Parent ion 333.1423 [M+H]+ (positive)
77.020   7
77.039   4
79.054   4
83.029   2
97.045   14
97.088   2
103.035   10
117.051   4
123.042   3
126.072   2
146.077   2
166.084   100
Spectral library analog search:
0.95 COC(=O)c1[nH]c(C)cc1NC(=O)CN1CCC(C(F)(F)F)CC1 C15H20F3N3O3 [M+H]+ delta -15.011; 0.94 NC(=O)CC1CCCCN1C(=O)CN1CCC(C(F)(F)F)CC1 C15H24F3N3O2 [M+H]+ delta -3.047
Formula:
C15H19F3N2O3
Structure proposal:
COc1ccc(O)c(NC(=O)CN2CCC(C(F)(F)F)CC2)c1
Which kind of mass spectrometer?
Bruker timsTOF Pro 2
Energy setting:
60 eV
CCS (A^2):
176.7
